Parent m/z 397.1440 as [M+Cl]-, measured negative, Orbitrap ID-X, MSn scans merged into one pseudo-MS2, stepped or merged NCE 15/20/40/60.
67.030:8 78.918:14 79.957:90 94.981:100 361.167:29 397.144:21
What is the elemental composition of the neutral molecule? C21H22N4O2
Formula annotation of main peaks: 361.167 C21H21N4O2-, 67.030 C3H3N2-
What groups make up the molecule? amide, benzene ring, imidazole
Deduced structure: Cc1cc(C)cc(C(=O)NCC(=O)NCc2ccccc2-n2ccnc2)c1
